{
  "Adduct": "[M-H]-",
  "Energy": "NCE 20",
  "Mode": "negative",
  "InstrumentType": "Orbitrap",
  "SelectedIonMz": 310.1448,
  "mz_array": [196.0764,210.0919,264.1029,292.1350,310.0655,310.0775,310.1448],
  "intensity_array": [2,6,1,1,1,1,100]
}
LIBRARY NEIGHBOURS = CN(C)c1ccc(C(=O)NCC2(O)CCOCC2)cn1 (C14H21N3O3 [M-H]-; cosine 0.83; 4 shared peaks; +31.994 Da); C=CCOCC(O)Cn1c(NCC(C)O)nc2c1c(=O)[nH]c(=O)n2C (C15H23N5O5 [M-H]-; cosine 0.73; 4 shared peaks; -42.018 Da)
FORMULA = C19H21NO3
FRAGMENTS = 210.0919 C14H12NO-
SMILES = O=C(NCC1(O)CCOCC1)c1ccc(-c2ccccc2)cc1
